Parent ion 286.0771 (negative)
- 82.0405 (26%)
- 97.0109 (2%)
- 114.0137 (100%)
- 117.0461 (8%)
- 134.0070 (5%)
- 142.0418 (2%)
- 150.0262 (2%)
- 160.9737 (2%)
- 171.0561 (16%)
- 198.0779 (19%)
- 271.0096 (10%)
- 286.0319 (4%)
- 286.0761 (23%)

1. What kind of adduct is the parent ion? [M-H]-
2. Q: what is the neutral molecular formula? C13H13N5OS
3. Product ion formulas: 171.0561 C10H7N2O-; 117.0461 C7H5N2-; 114.0137 C3H4N3S-; 82.0405 C3H4N3-
4. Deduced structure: CC(Sc1nncn1C)C(=O)Nc1ccc(C#N)cc1
5. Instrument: Bruker timsTOF Pro 2
6. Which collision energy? 20/40/60 eV combined
7. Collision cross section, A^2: 175.9
